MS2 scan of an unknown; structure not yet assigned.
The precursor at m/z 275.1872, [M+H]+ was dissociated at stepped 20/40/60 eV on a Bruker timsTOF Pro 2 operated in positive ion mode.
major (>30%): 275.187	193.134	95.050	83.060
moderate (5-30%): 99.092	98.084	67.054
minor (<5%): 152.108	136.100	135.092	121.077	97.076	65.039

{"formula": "C15H22N4O", "smiles": "CN1CCN(C(=O)C2=CCCC2)CC1c1nccn1C", "name": "4-(cyclopent-1-ene-1-carbonyl)-1-methyl-2-(1-methyl-1H-imidazol-2-yl)piperazine"}
